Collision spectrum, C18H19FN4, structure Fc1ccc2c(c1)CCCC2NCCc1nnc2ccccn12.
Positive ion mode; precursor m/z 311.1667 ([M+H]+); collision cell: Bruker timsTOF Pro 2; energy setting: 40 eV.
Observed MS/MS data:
+++ (above 30% of base peak):
146.0721 [C8H8N3+]; 149.0771 [C10H10F+]; 134.0721 [C7H8N3+]; 163.0988 [C8H11N4+]; 94.0531
++ (5-30%):
109.0468 [C7H6F+]; 93.0458; 107.0615
+ (below 5%):
129.0711 [C10H9+]; 164.0971; 133.0651 [C7H7N3+]
CCS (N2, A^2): 170.4
